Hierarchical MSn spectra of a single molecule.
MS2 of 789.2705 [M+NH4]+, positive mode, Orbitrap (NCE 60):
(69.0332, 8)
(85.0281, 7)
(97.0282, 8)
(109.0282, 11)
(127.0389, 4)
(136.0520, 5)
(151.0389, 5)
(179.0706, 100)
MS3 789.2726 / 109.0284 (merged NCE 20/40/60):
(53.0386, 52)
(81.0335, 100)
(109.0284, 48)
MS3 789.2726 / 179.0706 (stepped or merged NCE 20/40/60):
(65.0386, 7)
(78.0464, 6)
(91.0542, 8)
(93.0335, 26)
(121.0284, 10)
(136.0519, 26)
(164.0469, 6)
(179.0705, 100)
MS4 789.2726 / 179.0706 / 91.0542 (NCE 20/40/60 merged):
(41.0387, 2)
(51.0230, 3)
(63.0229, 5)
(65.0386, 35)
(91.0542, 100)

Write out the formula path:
C37H45N2O17+, minus C31H40N2O15 gives C6H5O2+
C37H45N2O17+, minus C27H34N2O14 gives C10H11O3+, minus C3H4O3 gives C7H7+
{"formula": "C37H41NO17", "class": "Phenylpropanoids and polyketides > Tannins > Hydrolyzable tannins", "smiles": "Cc1cc(OC)cc(OC)c1C(=O)Oc1cc(C)c(C(=O)Oc2cc(C)c(C(=O)NC(C)C(=O)O)c(O)c2)c(OC2OC(CO)C(O)C(O)C2OC(C)=O)c1", "name": "Amidepsine H"}
